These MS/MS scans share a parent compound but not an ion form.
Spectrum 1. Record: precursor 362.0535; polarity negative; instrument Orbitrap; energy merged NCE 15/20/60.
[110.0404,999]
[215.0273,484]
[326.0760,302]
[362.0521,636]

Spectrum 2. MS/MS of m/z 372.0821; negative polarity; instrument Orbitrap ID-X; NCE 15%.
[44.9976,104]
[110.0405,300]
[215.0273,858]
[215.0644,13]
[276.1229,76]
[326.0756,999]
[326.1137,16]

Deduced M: 327.0841 from 362.0535 as [M+Cl]-; 327.0839 from 372.0821 as [M+HCOO]-.
From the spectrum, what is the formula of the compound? C17H14FN3OS. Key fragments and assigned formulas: from the [M+Cl]- precursor, 326.0760 C17H13FN3OS-. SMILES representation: O=C(NCc1cccnc1-c1cccs1)Nc1ccccc1F.
